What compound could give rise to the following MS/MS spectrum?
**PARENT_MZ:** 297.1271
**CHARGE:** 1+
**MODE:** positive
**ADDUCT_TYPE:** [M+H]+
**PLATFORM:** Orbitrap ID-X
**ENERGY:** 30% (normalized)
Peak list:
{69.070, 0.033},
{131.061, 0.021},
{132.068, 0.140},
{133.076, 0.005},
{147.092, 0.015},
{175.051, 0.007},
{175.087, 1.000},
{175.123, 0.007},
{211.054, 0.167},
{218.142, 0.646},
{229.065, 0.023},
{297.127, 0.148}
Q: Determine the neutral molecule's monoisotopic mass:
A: 296.1195
Q: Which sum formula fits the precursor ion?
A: C14H21N2O3S+
Q: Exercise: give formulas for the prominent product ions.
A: 218.142 C13H18N2O+; 211.054 C9H11N2O2S+; 175.087 C10H11N2O+; 132.068 C8H8N2+; 69.070 C5H9+
Q: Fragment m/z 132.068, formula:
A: C8H8N2+
Q: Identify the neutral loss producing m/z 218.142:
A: CH3O2S
Q: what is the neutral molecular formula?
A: C14H20N2O3S
Q: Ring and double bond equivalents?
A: 6
Q: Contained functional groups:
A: aniline nitrogen; sulfonamide; benzene ring
Q: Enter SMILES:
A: Cc1cccc(C2=NC(C(C)C)CO2)c1NS(C)(=O)=O
